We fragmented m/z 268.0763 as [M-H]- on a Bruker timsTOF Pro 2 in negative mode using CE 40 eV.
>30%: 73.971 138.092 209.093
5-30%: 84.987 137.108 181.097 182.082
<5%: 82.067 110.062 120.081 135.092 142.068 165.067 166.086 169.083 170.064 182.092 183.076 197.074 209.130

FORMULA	C11H15N3O3S
GROUPS	carboxylic acid; amide; piperidine
SMILES	O=C(O)CCC1CCCN(C(=O)c2cnsn2)C1
